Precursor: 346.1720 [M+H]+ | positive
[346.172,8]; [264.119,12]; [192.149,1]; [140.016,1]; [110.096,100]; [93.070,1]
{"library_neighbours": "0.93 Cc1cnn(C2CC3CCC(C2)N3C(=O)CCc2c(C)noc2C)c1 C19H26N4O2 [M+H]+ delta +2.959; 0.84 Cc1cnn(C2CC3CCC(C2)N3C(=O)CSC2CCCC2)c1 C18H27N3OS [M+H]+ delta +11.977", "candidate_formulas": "C13H23N5O6 (-0.3 ppm), C9H19F4N9O (-0.4 ppm), C19H21F2N3O (-1.6 ppm), C16H28ClN3OS (+1.6 ppm); 22 CHNOPSFCl formulas within 5 ppm", "formula": "C19H21F2N3O", "rdbe": "10", "smiles": "Cc1cnn(C2CC3CCC(C2)N3C(=O)Cc2ccc(F)cc2F)c1", "instrument": "Orbitrap ID-X", "collision_energy": "NCE 30%"}
